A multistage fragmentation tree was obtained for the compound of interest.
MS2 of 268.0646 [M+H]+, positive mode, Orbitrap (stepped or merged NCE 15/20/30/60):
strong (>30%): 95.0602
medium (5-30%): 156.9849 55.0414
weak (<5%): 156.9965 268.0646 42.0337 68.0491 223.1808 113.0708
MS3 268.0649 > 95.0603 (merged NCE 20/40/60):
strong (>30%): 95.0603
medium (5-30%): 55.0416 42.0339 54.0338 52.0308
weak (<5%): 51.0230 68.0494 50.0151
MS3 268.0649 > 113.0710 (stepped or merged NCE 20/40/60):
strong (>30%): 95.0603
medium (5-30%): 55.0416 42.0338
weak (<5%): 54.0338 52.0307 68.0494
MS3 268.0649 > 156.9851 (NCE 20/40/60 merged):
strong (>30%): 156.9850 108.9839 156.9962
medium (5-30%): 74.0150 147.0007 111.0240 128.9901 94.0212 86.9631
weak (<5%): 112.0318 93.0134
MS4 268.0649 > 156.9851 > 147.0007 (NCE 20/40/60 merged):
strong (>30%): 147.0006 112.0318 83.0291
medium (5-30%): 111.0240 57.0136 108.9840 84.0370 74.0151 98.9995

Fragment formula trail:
C12H12ClFN3O+ -(C7H5ClFNO)-> C5H7N2+
C12H12ClFN3O+ -(C5H9N3)-> C7H3ClFO+
Formula: C12H11ClFN3O
Smiles: Cn1ccc(CNC(=O)c2ccc(F)cc2Cl)n1
